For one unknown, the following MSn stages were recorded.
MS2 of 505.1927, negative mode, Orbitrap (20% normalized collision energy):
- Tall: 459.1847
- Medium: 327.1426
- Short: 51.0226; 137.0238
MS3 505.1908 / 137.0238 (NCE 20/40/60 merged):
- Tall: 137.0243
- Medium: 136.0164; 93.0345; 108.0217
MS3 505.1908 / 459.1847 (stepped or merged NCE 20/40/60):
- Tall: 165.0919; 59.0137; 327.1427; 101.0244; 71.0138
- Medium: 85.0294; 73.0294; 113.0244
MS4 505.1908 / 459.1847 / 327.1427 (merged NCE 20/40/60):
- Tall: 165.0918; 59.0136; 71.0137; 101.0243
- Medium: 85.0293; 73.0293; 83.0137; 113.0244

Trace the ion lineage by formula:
C22H33O13-, minus C15H28O10 gives C7H5O3-
C22H33O13-, minus CH2O2 gives C21H31O11-, minus C5H8O4 gives C16H23O7-
ADDUCT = [M+HCOO]-
FORMULA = C21H32O11
SMILES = C1(COC2OCC(O)(CO)C2O)OC(OC(C)CCc2ccc(O)cc2)C(O)C(O)C1O
REPORTED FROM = Parthenocissus tricuspidata, Betula pubescens, Betula platyphylla and 3 more
